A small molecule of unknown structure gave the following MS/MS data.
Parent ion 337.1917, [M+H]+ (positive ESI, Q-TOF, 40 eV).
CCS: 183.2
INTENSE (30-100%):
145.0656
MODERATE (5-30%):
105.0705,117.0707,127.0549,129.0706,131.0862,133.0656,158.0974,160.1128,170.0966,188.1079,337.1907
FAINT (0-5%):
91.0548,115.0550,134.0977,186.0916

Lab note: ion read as [M+H]+, so M = 337.1917 - 1.0073 = 336.1844 Da.
formula_candidates=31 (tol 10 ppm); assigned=C21H24N2O2; error=+1.9 ppm; rdbe=11
Fragment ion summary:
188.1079 C12H14NO+, loss of C9H11NO
145.0656 C10H9O+, loss of C11H16N2O
129.0706 C10H9+, loss of C11H16N2O2
127.0549 C10H7+, loss of C11H18N2O2
117.0707 C9H9+, loss of C12H16N2O2
With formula C21H24N2O2, the structure that explains the spectrum is N(C(=O)C1CN(C)CC1c1ccccc1)C1COc2ccccc2C1.
